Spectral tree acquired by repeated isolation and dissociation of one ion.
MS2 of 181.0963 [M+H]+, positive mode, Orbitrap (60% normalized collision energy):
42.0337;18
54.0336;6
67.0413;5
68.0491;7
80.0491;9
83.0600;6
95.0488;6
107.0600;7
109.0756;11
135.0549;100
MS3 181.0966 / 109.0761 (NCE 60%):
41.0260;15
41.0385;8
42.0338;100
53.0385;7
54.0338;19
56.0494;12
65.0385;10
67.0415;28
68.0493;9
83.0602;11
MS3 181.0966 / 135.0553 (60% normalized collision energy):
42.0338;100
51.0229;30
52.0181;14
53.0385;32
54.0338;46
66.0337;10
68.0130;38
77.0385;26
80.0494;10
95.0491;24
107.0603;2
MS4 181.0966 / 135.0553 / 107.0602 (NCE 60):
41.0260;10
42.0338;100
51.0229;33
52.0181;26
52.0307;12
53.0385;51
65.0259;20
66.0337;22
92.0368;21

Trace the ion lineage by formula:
C9H13N2O2+, minus C3H4O2 gives C6H9N2+
C9H13N2O2+, minus C2H6O gives C7H7N2O+, minus CO gives C6H7N2+
- What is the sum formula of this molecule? C9H12N2O2
- Give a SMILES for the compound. Cn1cc(C(=O)O)c(C2CCC2)n1
